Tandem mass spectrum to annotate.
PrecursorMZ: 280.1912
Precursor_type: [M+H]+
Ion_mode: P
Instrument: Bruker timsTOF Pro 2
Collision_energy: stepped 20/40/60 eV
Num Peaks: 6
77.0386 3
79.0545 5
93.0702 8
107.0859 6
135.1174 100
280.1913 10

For [M+H]+ the neutral molecule weighs 280.1912 - 1.0073 = 279.1839.
8 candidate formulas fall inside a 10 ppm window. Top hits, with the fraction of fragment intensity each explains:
C16H25NO3 +1.7 ppm, 100%
C14H22FN5 -7.2 ppm, 100%
C9H22FN7O2 +7.2 ppm, 81%
While C16H25NO3 and C14H22FN5 explain an equal share of the peaks, the assignment goes to C16H25NO3 (+1.7 ppm, RDBE 5).
Diagnostic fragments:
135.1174 C10H15+, loss of C6H11NO3
107.0859 C8H11+, loss of C8H15NO3
93.0702 C7H9+, loss of C9H17NO3
79.0545 C6H7+, loss of C10H19NO3
Substructures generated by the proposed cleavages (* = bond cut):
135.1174 *C12CC3CC(CC(C3)C1)C2
Match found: C16H25NO3 / CC(C)C(NC(=O)C12CC3CC(CC(C3)C1)C2)C(=O)O
